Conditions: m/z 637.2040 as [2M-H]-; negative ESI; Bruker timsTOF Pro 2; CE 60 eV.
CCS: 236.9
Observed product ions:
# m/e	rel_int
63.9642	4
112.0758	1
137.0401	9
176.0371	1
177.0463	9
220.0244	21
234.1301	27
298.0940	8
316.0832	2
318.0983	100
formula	C14H19F2NO3S
fragments	220.0244 C8H8F2NO2S-; 63.9642 O2S-
smiles	O=S(=O)(Cc1ccc(C(F)F)cc1)NC1CCCCC1O
name	1-[4-(difluoromethyl)phenyl]-N-[(1R,2R)-2-hydroxycyclohexyl]methanesulfonamide
